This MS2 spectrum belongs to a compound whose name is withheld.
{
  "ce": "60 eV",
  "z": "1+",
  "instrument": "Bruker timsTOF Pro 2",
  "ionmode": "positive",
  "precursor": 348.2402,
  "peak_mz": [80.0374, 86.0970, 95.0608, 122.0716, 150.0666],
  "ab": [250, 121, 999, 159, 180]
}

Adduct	[M+H]+
Formula	C18H29N5O2
Smiles	CN(C)c1cnc(C(=O)NCC2(N3CCCCC3)CCOCC2)cn1
